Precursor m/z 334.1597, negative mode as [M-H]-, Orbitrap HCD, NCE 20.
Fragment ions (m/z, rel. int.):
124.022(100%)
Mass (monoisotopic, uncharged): 335.1667
Formula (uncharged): C17H25N3O2S
Deduced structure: CCN(CC)CCNC(=O)CC1CSc2ccccc2NC1=O
